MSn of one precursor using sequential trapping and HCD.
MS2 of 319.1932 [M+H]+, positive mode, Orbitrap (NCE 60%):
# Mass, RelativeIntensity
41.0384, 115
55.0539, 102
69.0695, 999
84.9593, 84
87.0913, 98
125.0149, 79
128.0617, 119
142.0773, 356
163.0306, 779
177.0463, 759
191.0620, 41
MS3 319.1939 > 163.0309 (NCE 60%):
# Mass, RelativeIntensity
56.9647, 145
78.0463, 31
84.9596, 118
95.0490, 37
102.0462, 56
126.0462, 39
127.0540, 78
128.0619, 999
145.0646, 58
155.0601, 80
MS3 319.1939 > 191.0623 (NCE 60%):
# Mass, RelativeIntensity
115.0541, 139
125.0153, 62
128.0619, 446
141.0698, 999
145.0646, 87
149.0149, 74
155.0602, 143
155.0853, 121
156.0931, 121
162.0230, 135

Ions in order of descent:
C19H28ClN2+ -(C9H20N2)-> C10H8Cl+
C19H28ClN2+ -(C7H16N2)-> C12H12Cl+
- Formula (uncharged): C19H27ClN2
- Elucidated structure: CC1(C)CCC(CN2CCNCC2)=C(c2ccc(Cl)cc2)C1
